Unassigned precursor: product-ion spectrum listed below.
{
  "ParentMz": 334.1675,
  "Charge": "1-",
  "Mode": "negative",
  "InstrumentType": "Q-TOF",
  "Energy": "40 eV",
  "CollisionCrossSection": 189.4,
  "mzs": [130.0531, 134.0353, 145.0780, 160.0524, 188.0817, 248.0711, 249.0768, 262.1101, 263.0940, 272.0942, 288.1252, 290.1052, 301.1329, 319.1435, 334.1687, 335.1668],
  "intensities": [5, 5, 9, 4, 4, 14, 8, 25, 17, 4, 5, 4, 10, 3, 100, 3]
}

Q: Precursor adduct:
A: [M-H]-
Q: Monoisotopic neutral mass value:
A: 335.1746
Q: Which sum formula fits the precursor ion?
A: C19H20N5O-
Q: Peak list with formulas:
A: 301.1329 C18H15N5-, 288.1252 C17H14N5-, 263.0940 C15H11N4O-, 262.1101 C15H12N5-, 249.0768 C14H9N4O-, 248.0711 C14H8N4O-, 145.0780 C9H9N2-, 130.0531 C8H6N2-
Q: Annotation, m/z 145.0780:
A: C9H9N2-
Q: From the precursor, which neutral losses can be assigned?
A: C4H9N (pyrrolidine) to 263.0940
Q: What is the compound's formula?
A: C19H21N5O
Q: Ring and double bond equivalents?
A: 12
Q: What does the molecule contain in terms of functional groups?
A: amide, aniline nitrogen, benzene ring, pyridine, pyrrolidine, imidazole
Q: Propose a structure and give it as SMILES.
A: N1(c2ncccc2NC(=O)c2ccc3nc(C)n(C)c3c2)CCCC1
